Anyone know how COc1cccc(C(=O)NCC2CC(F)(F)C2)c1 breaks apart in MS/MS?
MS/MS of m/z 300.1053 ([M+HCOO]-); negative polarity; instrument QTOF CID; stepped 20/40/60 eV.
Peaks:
Tall [above 30% of base peak]: 234.0931	198.0559	214.0861	254.0998
Medium [5-30%]: 170.0606	186.0932	197.0497
Short [below 5%]: 196.0426	92.0254	186.1034
